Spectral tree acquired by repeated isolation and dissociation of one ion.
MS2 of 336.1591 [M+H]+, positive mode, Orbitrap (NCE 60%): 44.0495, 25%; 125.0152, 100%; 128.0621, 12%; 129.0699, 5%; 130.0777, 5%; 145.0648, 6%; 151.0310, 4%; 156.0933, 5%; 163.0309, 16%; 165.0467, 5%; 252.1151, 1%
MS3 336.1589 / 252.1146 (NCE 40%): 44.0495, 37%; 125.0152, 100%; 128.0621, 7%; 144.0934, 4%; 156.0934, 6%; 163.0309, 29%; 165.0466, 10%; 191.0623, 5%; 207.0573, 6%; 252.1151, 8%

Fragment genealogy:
C16H23ClN5O+, minus C2H4N4 gives C14H19ClNO+
formula: C16H22ClN5O
smiles: CC(NCC1(c2ccc(Cl)cc2)CCOCC1)c1nnnn1C
